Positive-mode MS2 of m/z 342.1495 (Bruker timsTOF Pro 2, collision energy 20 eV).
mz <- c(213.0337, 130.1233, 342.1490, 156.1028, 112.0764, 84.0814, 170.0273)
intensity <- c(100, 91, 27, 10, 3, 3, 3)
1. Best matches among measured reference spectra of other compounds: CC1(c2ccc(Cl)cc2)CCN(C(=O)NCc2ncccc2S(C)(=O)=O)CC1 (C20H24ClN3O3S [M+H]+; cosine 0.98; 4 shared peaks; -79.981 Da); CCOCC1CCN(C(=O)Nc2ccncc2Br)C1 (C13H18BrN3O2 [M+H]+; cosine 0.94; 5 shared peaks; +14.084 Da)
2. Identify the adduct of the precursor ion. [M+H]+
3. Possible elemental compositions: C12H24FN3O5S (+0.4 ppm), C15H20F5NO2 (+2.4 ppm), C15H23N3O4S (+3.8 ppm); 51 CHNOPSFCl formulas within 10 ppm
4. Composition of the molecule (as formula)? C15H23N3O4S
5. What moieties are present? sulfone; urea; pyridine; pyrrolidine
6. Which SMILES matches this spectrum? CCOCC1CCN(C(=O)NCc2ncccc2S(C)(=O)=O)C1
